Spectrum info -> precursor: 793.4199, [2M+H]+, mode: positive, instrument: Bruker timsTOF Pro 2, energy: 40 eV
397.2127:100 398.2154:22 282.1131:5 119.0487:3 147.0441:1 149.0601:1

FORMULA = C23H28N2O4
FRAGMENTS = 397.2127 C23H29N2O4+; 282.1131 C17H16NO3+
SMILES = CC1CN(Cc2ccc(C(=O)NCc3ccc4c(c3)OCCO4)cc2)CC(C)O1
NAME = N-[(2,3-dihydro-1,4-benzodioxin-6-yl)methyl]-4-[(2,6-dimethylmorpholin-4-yl)methyl]benzamide
